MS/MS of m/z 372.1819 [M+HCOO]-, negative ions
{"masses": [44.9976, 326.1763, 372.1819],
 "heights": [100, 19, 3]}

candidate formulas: C20H25NO3 (+0.8 ppm), C15H28F3NOS (-2.1 ppm), C15H26ClN5O (+3.4 ppm); 15 CHNOPSFCl formulas within 5 ppm
formula: C20H25NO3
smiles: COc1cccc(CC(=O)NCC(C)(O)CCc2ccccc2)c1
instrument: Orbitrap ID-X
collision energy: NCE 15%
